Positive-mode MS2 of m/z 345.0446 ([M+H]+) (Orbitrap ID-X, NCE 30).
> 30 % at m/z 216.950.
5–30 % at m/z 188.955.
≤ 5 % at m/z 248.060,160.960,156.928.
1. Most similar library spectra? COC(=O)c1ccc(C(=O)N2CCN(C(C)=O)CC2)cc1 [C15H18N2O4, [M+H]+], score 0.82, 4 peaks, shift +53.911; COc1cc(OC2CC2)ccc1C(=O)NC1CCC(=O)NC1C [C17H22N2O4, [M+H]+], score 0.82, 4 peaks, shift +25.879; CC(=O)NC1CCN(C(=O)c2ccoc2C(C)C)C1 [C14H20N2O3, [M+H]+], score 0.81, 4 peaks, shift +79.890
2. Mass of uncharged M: 344.0372
3. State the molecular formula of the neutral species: C13H17BrN2O4
4. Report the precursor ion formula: C13H18BrN2O4+
5. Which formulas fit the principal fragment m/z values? 216.950 C7H6BrO3+; 188.955 C6H6BrO2+
6. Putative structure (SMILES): COC(=O)c1cc(Br)oc1CN1CCN(C(C)=O)CC1
